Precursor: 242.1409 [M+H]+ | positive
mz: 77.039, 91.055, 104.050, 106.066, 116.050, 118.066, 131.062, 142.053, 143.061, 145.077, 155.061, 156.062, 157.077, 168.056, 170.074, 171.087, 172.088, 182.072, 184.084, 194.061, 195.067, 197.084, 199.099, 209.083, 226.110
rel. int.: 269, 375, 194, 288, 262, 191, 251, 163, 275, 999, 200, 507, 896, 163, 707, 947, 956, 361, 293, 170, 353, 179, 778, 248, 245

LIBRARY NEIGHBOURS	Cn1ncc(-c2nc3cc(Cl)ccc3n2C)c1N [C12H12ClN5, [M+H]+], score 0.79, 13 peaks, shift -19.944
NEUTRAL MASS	241.1327
CANDIDATE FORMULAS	C10H16FN5O (-1.1 ppm), C13H15N5 (+3.6 ppm), C12H19NO4 (+9.2 ppm); 8 CHNOPSFCl formulas within 10 ppm
FORMULA	C13H15N5
SMILES	c1(-c2nc3cccc(C)c3n2C)cnn(C)c1N
INSTRUMENT	Bruker timsTOF Pro 2
COLLISION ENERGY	60 eV
